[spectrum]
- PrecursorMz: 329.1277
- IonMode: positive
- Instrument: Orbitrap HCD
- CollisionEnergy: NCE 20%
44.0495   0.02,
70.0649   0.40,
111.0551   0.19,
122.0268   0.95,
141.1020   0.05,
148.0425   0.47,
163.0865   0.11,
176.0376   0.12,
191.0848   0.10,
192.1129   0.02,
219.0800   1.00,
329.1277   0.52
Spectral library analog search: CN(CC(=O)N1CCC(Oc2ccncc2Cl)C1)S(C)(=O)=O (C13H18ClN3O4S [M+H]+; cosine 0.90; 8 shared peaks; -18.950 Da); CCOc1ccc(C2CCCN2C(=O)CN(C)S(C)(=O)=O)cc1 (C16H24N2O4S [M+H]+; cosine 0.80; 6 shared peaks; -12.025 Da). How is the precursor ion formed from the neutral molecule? [M+H]+. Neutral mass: 328.1205. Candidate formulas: C13H20N4O4S (-0.3 ppm), C12H22ClFN2O5 (+0.9 ppm), C11H14F2N8O2 (-1.1 ppm), C13H18ClFN6O (-3.2 ppm), C14H16N8S (-4.4 ppm); 28 CHNOPSFCl formulas within 5 ppm. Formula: C13H20N4O4S. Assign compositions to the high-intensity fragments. 219.0800 C8H15N2O3S+, 176.0376 C6H10NO3S+, 122.0268 C3H8NO2S+, 111.0551 C5H7N2O+, 70.0649 C4H8N+. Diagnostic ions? 70.0649 = pyrrolinium (proline/pyrrolidine immonium). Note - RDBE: 6. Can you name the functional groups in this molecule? amide; sulfonamide; pyrrolidine. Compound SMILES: Cc1ccc(OC2CCN(C(=O)CN(C)S(C)(=O)=O)C2)nn1.
